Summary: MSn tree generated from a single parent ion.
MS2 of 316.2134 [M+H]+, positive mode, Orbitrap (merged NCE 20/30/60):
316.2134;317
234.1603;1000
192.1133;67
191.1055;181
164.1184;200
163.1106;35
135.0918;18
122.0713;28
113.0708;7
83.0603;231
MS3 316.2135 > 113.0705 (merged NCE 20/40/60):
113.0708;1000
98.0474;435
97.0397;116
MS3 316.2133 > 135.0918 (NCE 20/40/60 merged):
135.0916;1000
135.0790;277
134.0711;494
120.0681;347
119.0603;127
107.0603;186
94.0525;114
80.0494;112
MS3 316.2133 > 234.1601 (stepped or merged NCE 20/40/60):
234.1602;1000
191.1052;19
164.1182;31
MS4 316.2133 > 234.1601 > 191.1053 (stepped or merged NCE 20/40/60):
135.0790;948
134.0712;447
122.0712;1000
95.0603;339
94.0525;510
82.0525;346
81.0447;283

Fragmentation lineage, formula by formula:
C17H26N5O+ -(C12H17N3)-> C5H9N2O+
C17H26N5O+ -(C9H15N3O)-> C8H11N2+
C17H26N5O+ -(C4H6N2)-> C13H20N3O+ -(C3H7)-> C10H13N3O+
formula	C17H25N5O
smiles	n1cnc(CC(C)C)cc1N1CCC(O)(c2nccn2C)CC1
